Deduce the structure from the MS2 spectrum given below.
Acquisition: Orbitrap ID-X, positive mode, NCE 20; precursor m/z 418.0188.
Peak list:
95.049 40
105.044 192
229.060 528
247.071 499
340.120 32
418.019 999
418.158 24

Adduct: [M+H]+
Formula: C18H13BrFN3O3
Smiles: COc1cc(=O)n(-c2ccccc2)nc1C(=O)Nc1ccc(Br)cc1F
